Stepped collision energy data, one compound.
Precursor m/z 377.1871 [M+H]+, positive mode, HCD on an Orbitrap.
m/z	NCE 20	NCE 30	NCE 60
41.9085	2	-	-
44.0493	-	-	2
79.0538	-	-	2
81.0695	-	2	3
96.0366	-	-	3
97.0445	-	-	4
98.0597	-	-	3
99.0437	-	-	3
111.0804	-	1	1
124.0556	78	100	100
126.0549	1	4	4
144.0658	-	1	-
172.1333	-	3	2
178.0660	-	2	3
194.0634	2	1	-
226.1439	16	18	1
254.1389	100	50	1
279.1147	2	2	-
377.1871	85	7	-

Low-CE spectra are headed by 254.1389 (C13H20NO4+); high-CE spectra are headed by 124.0556 (C7H7FN+).
Question: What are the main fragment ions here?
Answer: 254.1389 C13H20NO4+, 226.1439 C12H20NO3+, 124.0556 C7H7FN+
Question: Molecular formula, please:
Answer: C20H25FN2O4
Question: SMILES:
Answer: O=C(C1CC(=O)N(c2ccc(F)cc2)C1)N1CCOCC2(CCOCC2)C1
